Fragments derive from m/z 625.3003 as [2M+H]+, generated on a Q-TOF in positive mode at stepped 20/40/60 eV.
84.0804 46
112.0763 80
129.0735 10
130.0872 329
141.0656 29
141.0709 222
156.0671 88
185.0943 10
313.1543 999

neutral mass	312.1474
formula	C18H20N2O3
fragments	313.1543 C18H21N2O3+, 156.0671 C7H10NO3+, 141.0709 C11H9+, 130.0872 C6H12NO2+, 112.0763 C6H10NO+, 84.0804 C5H10N+
smiles	c1cccc2ccc(CNC(=O)N3CCC(C)(C(=O)O)C3)cc12
